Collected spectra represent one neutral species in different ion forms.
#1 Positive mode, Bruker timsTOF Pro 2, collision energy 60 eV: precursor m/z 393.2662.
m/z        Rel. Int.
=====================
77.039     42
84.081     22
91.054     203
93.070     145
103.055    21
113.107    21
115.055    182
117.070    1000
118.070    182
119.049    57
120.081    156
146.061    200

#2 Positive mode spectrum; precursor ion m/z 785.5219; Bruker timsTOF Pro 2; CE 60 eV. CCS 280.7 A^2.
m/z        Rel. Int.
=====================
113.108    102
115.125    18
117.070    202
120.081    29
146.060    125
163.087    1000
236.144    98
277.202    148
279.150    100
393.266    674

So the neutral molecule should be 392.2589 from 393.2662 as [M+H]+, 392.2573 from 785.5219 as [2M+H]+.
Candidate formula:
C24H32N4O
Assign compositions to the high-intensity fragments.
from the [2M+H]+ precursor, 393.266 C24H33N4O+, 277.202 C15H25N4O+, 163.087 C9H11N2O+, 146.060 C9H8NO+, 117.070 C9H9+
Write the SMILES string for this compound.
CCN1CCN(Cc2ccc(CNC(=O)NC3CCc4ccccc43)cc2)CC1
